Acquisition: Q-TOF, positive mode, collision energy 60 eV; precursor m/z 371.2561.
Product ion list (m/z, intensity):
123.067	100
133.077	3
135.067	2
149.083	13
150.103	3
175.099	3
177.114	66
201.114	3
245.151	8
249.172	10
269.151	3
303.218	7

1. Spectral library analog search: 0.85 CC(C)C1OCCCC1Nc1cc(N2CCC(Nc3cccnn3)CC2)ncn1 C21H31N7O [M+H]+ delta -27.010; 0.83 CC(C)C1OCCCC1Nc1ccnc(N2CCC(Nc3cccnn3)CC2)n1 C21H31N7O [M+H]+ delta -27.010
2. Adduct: [M+H]+
3. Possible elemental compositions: C20H30N6O (+1.9 ppm), C19H35ClN4O (-3.0 ppm), C16H36ClFN4O2 (-6.1 ppm), C21H35FO4 (-8.4 ppm); 27 CHNOPSFCl formulas within 10 ppm
4. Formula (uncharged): C20H30N6O
5. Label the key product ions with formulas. 303.218 C17H27N4O+; 249.172 C13H21N4O+; 245.151 C12H17N6+; 201.114 C11H13N4+; 177.114 C9H13N4+; 150.103 C8H12N3+; 149.083 C7H9N4+; 123.067 C5H7N4+
6. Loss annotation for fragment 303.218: C3H4N2
7. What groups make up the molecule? piperidine; pyrazole; pyrimidine
8. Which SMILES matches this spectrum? CC(C)C1OCCCC1Nc1cc(N2CCC(n3cccn3)CC2)ncn1
